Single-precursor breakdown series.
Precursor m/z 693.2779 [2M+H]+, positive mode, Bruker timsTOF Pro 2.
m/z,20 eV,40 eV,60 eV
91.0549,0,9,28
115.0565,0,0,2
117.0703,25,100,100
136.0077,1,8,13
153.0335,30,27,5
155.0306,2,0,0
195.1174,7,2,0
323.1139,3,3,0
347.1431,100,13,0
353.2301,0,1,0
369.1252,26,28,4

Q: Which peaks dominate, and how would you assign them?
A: 136.0077 C3H6NO3S+, 117.0703 C9H9+, 91.0549 C7H7+
Q: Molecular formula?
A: C18H22N2O3S
Q: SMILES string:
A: CC(C(=O)NC(CCc1ccccc1)c1ccccc1)S(N)(=O)=O
